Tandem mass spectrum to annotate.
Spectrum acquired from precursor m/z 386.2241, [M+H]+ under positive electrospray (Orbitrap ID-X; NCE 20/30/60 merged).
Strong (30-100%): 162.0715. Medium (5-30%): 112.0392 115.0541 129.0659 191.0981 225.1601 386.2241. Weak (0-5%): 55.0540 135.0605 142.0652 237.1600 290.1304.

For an [M+H]+ ion, the uncharged species has mass 386.2241 - 1.0073 = 385.2168 Da.
My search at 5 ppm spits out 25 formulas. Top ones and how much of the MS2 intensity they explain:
C22H28FN3O2 +0.7 ppm, 100%
C15H28FN9S -1.1 ppm, 91%
C19H29F2N3O3 -2.3 ppm, 95%
C20H33FNO3P -3.6 ppm, 84%
C15H25F2N9O +4.7 ppm, 82%
Fragment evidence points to C22H28FN3O2; deviation +0.7 ppm, 10 rings plus double bonds.
Explaining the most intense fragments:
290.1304 C15H17FN3O2+, loss of C7H12
237.1600 C13H21N2O2+, loss of C9H8FN
225.1601 C12H21N2O2+, loss of C10H8FN
191.0981 C11H12FN2+, loss of C11H17NO2
162.0715 C10H9FN+, loss of C12H20N2O2
142.0652 C10H8N+, loss of C12H21FN2O2
129.0659 C5H9N2O2+, loss of C17H20FN
115.0541 C9H7+, loss of C13H22FN3O2
112.0392 C5H6NO2+, loss of C17H23FN2
Putative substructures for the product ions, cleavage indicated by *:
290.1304 *NC(=O)C1CC(=O)N(CCc2c[nH]c3ccc(F)cc23)C1
237.1600 *CN1CC(C(=O)NC2CCCCCC2)CC1=O
225.1601 *N1CC(C(=O)NC2CCCCCC2)CC1=O
191.0981 *CN(*)CCc1c[nH]c2ccc(F)cc12
Class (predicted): Indoles and derivatives / Indoles
Output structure O=C(NC1CCCCCC1)C1CC(=O)N(CCc2c[nH]c3ccc(F)cc23)C1, formula C22H28FN3O2.
